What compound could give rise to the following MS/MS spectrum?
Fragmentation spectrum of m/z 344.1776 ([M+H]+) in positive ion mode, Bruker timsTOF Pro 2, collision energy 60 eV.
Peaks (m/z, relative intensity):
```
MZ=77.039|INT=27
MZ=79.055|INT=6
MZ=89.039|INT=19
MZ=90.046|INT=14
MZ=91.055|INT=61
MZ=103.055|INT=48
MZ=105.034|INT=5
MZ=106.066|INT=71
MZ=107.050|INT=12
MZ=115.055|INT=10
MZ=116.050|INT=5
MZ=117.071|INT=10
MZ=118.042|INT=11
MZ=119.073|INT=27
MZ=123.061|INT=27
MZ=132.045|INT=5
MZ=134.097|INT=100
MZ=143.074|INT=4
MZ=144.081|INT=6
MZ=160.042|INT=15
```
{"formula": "C19H22FN3O2", "name": "N-ethyl-4-[({[2-(3-fluorophenyl)ethyl]carbamoyl}amino)methyl]benzamide", "smiles": "CCNC(=O)c1ccc(CNC(=O)NCCc2cccc(F)c2)cc1"}
